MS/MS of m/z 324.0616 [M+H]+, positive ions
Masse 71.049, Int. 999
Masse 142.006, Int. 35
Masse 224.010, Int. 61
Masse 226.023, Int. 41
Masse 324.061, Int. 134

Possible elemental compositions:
C13H13ClF3NO3 (+2.2 ppm), C11H13Cl2F2N5 (+8.4 ppm), C15H10N5O2P (-8.9 ppm); 82 CHNOPSFCl formulas within 10 ppm
Formula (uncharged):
C13H13ClF3NO3
MS2 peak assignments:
226.023 C11H7ClF2N+, 224.010 C10H7ClNO3+, 142.006 C6H5ClNO+, 71.049 C4H7O+
Which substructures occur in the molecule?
amide; benzene ring; trifluoromethyl; aryl chloride
Structure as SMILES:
O=C(Nc1ccc(OCC(F)(F)F)c(Cl)c1)C1CCCO1
Q: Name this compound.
N-[3-chloro-4-(2,2,2-trifluoroethoxy)phenyl]oxolane-2-carboxamide
Instrument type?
Bruker timsTOF Pro 2
CE:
20/40/60 eV combined
CCS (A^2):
171.8
